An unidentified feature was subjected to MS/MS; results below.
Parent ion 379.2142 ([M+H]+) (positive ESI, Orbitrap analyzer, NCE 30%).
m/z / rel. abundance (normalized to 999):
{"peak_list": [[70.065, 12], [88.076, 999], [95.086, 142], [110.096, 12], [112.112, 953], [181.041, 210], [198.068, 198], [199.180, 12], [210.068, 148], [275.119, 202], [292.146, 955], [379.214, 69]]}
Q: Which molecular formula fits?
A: C19H27FN4O3
Q: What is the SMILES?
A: NC(=O)c1ccc(F)c(NC(=O)NCC2(N3CCOCC3)CCCCC2)c1
